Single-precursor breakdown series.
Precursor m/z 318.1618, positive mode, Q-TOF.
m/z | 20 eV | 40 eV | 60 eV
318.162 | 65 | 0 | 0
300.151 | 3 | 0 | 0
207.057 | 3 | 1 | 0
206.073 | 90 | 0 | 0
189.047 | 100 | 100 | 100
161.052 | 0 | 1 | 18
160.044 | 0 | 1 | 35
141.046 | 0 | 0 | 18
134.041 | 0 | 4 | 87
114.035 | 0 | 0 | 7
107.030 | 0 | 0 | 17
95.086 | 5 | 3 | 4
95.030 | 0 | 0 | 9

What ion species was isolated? [M+H]+. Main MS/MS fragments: 206.073 C10H9FN3O+, 189.047 C10H6FN2O+, 161.052 C9H6FN2+, 160.044 C9H5FN2+. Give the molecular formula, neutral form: C17H20FN3O2. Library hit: 1-(4-fluorophenyl)-N-[(1s,4s)-4-(hydroxymethyl)cyclohexyl]-1H-pyrazole-3-carboxamide. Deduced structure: O=C(NC1CCC(CO)CC1)c1ccn(-c2ccc(F)cc2)n1.
